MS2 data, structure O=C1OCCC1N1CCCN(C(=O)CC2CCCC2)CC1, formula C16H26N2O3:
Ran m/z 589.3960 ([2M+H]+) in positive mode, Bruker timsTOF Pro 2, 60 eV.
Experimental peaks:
	72.0812; 3% (C4H10N+)
	83.0856; 10% (C6H11+)
	157.0982; 7% (C7H13N2O2+)
	183.1130; 6% (C9H15N2O2+)
	185.1292; 100% (C9H17N2O2+)
	186.1273; 3%
	249.1989; 5% (C15H25N2O+)
	295.2014; 13%
